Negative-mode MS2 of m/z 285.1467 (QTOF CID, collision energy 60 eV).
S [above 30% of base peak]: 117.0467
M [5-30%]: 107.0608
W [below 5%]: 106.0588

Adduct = [M-H]-
Formula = C14H18N6O
Smiles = c1(N2CCCCC2)ccccc1NC(=O)Cn1cnnn1
Name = N-[2-(piperidin-1-yl)phenyl]-2-(1H-1,2,3,4-tetrazol-1-yl)acetamide
